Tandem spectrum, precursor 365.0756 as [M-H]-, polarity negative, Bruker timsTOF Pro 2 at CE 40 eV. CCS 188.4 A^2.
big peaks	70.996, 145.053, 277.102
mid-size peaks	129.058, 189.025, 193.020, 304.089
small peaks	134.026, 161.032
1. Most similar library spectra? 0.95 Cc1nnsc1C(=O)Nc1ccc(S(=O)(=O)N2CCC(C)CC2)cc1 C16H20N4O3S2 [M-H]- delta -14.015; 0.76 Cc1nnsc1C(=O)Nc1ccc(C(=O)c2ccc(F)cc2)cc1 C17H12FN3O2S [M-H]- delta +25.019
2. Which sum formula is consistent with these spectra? C15H18N4O3S2
3. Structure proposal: Cc1nnsc1C(=O)Nc1ccc(S(=O)(=O)N2CCCCC2)cc1
4. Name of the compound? 4-methyl-N-[4-(piperidine-1-sulfonyl)phenyl]-1,2,3-thiadiazole-5-carboxamide
